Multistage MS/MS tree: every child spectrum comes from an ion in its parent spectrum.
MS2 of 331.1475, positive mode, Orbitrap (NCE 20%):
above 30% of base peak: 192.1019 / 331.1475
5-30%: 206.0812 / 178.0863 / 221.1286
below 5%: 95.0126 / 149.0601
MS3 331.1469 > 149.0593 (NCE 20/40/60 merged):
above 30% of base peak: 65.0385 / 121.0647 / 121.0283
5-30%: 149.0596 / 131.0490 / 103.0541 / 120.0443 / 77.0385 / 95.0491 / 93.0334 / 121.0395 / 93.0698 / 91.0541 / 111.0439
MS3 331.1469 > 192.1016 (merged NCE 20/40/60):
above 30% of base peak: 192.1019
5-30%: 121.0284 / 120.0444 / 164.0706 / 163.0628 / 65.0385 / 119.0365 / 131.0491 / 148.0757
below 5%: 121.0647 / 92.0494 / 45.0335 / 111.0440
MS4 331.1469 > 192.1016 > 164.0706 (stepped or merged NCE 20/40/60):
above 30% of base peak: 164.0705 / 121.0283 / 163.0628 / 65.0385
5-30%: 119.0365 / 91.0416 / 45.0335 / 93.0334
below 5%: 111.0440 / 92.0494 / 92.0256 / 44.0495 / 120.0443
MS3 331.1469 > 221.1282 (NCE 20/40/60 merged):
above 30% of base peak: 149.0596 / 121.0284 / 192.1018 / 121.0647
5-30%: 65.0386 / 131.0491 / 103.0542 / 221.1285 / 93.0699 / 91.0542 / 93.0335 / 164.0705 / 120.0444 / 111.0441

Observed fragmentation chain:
C18H23N2O2S+ -(C9H14N2S)-> C9H9O2+
C18H23N2O2S+ -(C7H9NS)-> C11H14NO2+ -(C2H4)-> C9H10NO2+
C18H23N2O2S+ -(C6H6S)-> C12H17N2O2+
adduct	[M+H]+
formula	C18H22N2O2S
smiles	C(=O)(NCCN1CCc2sccc2C1)c1ccccc1OCC
